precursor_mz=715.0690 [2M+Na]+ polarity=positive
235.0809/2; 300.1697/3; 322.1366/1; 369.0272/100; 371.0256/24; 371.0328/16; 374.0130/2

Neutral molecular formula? C13H15ClN2O5S
Instrument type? Bruker timsTOF Pro 2
Energy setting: stepped 20/40/60 eV
CCS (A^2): 256.4
